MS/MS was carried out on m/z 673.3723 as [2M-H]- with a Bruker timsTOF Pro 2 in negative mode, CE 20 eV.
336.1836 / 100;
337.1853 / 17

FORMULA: C19H23N5O
RDBE: 11
